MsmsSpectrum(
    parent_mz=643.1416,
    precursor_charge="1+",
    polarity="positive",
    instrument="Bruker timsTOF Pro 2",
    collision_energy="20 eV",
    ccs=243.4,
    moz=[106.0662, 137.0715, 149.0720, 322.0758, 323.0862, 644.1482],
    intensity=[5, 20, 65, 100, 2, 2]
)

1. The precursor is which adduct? [2M+H]+
2. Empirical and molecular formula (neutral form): C15H13ClFN3O2
3. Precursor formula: C30H27Cl2F2N6O4+
4. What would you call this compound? N-{[4-(carbamoylamino)phenyl]methyl}-2-chloro-4-fluorobenzamide
5. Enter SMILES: NC(=O)Nc1ccc(CNC(=O)c2ccc(F)cc2Cl)cc1
